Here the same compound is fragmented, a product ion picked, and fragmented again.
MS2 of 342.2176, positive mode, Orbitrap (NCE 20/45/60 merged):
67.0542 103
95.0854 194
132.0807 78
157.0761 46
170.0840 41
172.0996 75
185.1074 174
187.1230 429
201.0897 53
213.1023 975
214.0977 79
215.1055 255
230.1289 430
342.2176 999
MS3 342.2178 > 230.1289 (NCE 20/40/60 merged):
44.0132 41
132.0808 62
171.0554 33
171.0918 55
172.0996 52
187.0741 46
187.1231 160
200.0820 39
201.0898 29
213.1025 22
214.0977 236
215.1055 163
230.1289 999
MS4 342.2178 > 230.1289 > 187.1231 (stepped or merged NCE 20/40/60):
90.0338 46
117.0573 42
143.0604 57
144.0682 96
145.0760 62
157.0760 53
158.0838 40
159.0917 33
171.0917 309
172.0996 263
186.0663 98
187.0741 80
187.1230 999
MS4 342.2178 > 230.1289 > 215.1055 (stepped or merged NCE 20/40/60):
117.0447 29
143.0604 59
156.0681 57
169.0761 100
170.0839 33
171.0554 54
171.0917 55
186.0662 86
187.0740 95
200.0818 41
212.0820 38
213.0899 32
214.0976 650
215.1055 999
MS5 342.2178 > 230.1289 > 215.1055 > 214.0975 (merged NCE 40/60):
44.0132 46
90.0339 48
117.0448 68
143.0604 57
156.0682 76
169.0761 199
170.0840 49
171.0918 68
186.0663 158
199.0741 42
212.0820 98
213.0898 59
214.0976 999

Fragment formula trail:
C20H28N3O2+ -(C7H12O)-> C13H16N3O+ -(CHNO)-> C12H15N2+
C20H28N3O2+ -(C7H12O)-> C13H16N3O+ -(CH3)-> C12H13N3O+ -(H)-> C12H12N3O+
Question: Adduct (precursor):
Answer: [M+H]+
Question: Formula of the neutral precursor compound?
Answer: C20H27N3O2
Question: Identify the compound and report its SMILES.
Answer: C(O)C1CCC(NC(=O)c2ccc3nc(CC)c(CC)nc3c2)CC1
